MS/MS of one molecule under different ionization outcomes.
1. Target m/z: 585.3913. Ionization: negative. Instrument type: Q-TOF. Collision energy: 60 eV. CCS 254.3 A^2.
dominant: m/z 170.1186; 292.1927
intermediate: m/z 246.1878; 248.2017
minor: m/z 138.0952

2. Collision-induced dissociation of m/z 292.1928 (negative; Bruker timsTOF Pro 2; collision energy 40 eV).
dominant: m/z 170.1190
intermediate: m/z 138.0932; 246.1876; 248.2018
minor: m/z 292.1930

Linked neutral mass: 293.1993 from 585.3913 as [2M-H]-; 293.2001 from 292.1928 as [M-H]-
Formula: C17H27NO3
Fragments: from the [2M-H]- precursor, 292.1927 C17H26NO3-; 248.2017 C16H26NO-; 246.1878 C16H24NO-; 170.1186 C9H16NO2-
Smiles: O=C(NC(CC1CCCCC1)C(=O)O)C1CCC2CC2C1
Name: 2-({bicyclo[4.1.0]heptan-3-yl}formamido)-3-cyclohexylpropanoic acid
